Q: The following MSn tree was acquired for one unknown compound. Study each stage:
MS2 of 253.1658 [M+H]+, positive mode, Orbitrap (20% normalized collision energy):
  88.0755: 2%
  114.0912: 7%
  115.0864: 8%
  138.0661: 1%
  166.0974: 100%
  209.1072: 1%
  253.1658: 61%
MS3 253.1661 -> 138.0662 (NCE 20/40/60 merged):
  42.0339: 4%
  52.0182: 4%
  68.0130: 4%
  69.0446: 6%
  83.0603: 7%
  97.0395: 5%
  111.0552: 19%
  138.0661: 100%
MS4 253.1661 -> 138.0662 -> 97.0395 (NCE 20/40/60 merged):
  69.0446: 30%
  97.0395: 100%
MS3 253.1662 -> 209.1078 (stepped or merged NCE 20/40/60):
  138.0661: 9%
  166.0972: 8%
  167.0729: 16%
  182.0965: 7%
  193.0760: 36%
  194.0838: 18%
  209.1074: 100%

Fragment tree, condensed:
C12H21N4O2+ -(C6H13NO)-> C6H8N3O+ -(C2H3N)-> C4H5N2O+
FORMULA: C12H20N4O2
SMILES: N1(CCO)CCN(c2nccn(CC)c2=O)CC1
